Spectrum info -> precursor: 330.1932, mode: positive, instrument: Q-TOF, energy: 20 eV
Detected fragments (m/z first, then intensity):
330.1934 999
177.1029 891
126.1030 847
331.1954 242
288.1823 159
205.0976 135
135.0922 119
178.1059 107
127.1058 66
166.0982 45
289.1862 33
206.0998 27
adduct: [M+H]+
candidate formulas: C17H23N5O2 (+2.3 ppm), C17H31NOS2 (+3.7 ppm), C10H28FN7S2 (+8.4 ppm); 27 CHNOPSFCl formulas within 10 ppm
formula: C17H23N5O2
fragments: 288.1823 C15H22N5O+; 205.0976 C11H13N2O2+; 177.1029 C10H13N2O+; 135.0922 C8H11N2+; 126.1030 C6H12N3+
neutral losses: C2H2O (ketene) to 288.1823
smiles: c1cc(C)c(NCC(=O)Nc2c(C)nn(C)c2C)cc1NC(C)=O
